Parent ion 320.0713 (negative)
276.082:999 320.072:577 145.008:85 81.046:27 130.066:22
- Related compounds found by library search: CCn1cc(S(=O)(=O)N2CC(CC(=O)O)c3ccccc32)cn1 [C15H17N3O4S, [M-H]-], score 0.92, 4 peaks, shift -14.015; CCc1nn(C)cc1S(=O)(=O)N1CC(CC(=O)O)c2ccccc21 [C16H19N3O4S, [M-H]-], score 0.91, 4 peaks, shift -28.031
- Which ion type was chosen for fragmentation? [M-H]-
- Write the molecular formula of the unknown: C14H15N3O4S
- Proposed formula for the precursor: C14H14N3O4S-
- Propose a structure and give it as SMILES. Cn1ccc(S(=O)(=O)N2CC(CC(=O)O)c3ccccc32)n1
- Which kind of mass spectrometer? Bruker timsTOF Pro 2
- Energy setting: 20 eV
- CCS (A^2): 166.4
